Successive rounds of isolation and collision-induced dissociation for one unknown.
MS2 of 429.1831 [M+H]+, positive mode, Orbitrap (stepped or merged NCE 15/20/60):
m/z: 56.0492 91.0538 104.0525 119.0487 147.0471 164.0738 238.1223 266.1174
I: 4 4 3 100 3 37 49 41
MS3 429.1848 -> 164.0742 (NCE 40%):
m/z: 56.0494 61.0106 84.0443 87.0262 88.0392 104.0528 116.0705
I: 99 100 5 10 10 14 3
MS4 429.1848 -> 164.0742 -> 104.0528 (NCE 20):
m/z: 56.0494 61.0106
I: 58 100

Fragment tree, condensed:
C23H29N2O4S+ -(C17H15NO2)-> C6H14NO2S+ -(C2H4O2)-> C4H10NS+
Q: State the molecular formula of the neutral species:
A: C23H28N2O4S
Q: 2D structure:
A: COC(=O)C(CCSC)NC(=O)C(Cc1ccccc1)NC(=O)c1ccc(C)cc1
